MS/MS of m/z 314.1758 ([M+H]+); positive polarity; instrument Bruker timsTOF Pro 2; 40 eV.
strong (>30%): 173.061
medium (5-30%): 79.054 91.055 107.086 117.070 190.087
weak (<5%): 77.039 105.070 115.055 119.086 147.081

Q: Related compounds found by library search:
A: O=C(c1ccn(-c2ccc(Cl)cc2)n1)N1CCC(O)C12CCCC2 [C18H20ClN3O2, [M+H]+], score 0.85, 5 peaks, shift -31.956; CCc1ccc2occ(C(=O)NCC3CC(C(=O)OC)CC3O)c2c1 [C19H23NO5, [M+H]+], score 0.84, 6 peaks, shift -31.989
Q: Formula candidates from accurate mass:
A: C19H23NO3 (+2.3 ppm), C13H24N5O2P (+5.6 ppm), C11H28ClN5OS (-5.7 ppm); 26 CHNOPSFCl formulas within 10 ppm
Q: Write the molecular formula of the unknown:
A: C19H23NO3
Q: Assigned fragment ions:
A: 190.087 C11H12NO2+; 173.061 C11H9O2+; 107.086 C8H11+; 91.055 C7H7+; 79.054 C6H7+
Q: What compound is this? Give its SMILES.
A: Cc1cc2cc(C(=O)NCC34CCCC(C3)OC4)oc2cc1C
